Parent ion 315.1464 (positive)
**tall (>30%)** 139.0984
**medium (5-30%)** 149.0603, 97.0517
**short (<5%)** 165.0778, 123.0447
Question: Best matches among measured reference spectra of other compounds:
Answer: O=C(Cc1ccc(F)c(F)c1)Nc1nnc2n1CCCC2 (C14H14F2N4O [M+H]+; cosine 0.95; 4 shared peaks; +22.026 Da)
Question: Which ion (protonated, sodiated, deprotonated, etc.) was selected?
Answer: [M+H]+
Question: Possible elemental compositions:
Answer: C16H18N4O3 (+3.9 ppm), C8H23ClN8OS (-4.1 ppm), C11H18F4N4O2 (+8.1 ppm), C21H18N2O (-8.9 ppm), C13H20ClFN6 (-9.8 ppm); 40 CHNOPSFCl formulas within 10 ppm
Question: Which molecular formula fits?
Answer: C16H18N4O3
Question: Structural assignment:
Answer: O=C(Cc1ccc2c(c1)OCCO2)Nc1nnc2n1CCCC2
Question: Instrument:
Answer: Bruker timsTOF Pro 2
Question: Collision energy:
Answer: 40 eV
